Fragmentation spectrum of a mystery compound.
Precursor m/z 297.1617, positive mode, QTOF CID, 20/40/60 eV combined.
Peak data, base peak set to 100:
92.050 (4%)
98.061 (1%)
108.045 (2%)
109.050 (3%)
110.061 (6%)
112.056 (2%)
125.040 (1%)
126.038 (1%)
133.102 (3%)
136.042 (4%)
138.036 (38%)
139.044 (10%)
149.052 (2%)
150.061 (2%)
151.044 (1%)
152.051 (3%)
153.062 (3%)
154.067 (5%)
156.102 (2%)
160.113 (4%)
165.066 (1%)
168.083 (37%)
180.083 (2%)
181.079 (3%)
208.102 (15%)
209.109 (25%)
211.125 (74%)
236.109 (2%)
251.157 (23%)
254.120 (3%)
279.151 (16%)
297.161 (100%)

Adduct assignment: [M+H]+
Give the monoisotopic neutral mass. 296.1536
Assign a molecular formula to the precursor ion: C15H22FN2O3+
Product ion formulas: 251.157 C14H20FN2O+, 211.125 C11H16FN2O+, 209.109 C11H14FN2O+, 168.083 C9H11FNO+, 138.036 C7H5FNO+
Annotation, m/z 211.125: C11H16FN2O+
Neutral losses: C4H8O2 (C4H8O2) to 209.109
Formula: C15H21FN2O3
What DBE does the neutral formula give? 6
Functional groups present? amide; alcohol; methoxy; aniline nitrogen; benzene ring; piperazine; aryl fluoride
Inferred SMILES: COc1cccc(F)c1N1CCN(C(=O)C(C)(C)O)CC1
